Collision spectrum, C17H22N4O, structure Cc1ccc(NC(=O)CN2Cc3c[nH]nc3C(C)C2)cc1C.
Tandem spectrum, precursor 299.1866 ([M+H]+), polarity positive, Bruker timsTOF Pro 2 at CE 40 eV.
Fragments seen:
Major: 121.077 / 134.097 / 150.103
Moderate: 94.066 / 107.062 / 109.077 / 123.093 / 138.104
Minor: 80.050 / 81.045 / 95.061 / 122.097
CCS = 179.5
